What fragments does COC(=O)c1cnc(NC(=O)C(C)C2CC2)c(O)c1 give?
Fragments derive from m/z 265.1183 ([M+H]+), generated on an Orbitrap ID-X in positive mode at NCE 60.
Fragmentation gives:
mz=41.0384 int=50 [C3H5+], mz=53.0384 int=10 [C4H5+], mz=69.0332 int=8 [C4H5O+], mz=69.0696 int=84 [C5H9+], mz=80.0492 int=9 [C5H6N+], mz=96.0442 int=13 [C5H6NO+], mz=109.0156 int=7 [C5H3NO2+], mz=110.0472 int=19 [C5H6N2O+], mz=119.0239 int=15 [C6H3N2O+], mz=124.0391 int=13 [C6H6NO2+], mz=125.0231 int=12, mz=127.0500 int=7 [C5H7N2O2+], mz=137.0346 int=7 [C6H5N2O2+], mz=169.0609 int=100 [C7H9N2O3+], mz=170.0449 int=29, mz=195.0403 int=16 [C8H7N2O4+]
